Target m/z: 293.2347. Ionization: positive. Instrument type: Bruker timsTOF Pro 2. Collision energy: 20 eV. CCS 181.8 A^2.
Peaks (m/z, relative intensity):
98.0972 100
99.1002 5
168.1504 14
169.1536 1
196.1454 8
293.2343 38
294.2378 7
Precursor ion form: [M+H]+
What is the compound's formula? C16H28N4O
Translate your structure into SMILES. CCC1(C(=O)Nc2cnn(CCC(C)C)c2C)CCCN1
Proper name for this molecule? 2-ethyl-N-[5-methyl-1-(3-methylbutyl)-1H-pyrazol-4-yl]pyrrolidine-2-carboxamide
